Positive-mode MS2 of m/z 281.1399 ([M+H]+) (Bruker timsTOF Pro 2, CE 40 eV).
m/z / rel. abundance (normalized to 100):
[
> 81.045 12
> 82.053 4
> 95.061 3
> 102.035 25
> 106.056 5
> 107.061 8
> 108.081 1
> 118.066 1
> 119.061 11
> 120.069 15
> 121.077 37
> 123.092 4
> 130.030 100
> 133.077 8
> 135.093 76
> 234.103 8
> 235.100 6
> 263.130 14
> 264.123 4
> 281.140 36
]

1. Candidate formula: C16H16N4O
2. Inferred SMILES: n1ccn2c1CC(CNC(=O)c1cccc(C#N)c1)CC2
3. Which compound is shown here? 3-cyano-N-({5H,6H,7H,8H-imidazo[1,2-a]pyridin-7-yl}methyl)benzamide
